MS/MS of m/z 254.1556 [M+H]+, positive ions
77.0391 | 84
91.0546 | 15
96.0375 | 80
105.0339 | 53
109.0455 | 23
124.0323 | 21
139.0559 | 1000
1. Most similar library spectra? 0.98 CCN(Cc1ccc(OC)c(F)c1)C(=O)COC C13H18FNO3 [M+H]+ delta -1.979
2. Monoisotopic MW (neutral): 253.1478
3. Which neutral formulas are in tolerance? C7H20FN7S (-0.7 ppm), C14H20FNO2 (+2.0 ppm), C14H23NOS (-6.8 ppm), C7H17F2N7O (+8.1 ppm); 8 CHNOPSFCl formulas within 10 ppm
4. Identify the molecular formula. C14H20FNO2
5. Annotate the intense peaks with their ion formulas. 139.0559 C8H8FO+, 105.0339 C7H5O+, 96.0375 C6H5F+, 77.0391 C6H5+
6. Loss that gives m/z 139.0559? C6H13NO
7. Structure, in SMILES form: COc1ccc(CNC2CCCCC2O)cc1F
8. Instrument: Bruker timsTOF Pro 2
9. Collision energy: stepped 20/40/60 eV
10. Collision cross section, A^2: 161.9
